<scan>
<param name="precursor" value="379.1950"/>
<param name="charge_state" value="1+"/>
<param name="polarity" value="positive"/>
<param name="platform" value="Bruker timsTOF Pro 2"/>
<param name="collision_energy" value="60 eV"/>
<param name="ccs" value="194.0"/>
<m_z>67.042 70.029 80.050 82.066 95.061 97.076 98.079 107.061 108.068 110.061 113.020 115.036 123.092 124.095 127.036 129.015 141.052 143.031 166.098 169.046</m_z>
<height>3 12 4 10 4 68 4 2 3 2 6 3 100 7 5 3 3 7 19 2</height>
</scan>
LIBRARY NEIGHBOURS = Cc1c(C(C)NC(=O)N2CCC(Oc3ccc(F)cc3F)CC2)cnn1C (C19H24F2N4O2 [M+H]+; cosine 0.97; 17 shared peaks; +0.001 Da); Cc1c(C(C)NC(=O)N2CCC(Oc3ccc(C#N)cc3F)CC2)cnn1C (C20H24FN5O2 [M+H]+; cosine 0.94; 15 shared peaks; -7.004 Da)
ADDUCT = [M+H]+
CANDIDATE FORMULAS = C14H22N10O3 (+0.2 ppm), C19H24F2N4O2 (+2.6 ppm), C19H33ClFO2P (-3.6 ppm), C14H27FN6O3S (+7.4 ppm); 73 CHNOPSFCl formulas within 10 ppm
FORMULA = C19H24F2N4O2
SMILES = Cc1nn(C)cc1C(C)NC(=O)N1CCC(Oc2ccc(F)cc2F)CC1
NAME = 4-(2,4-difluorophenoxy)-N-[1-(1,3-dimethyl-1H-pyrazol-4-yl)ethyl]piperidine-1-carboxamide
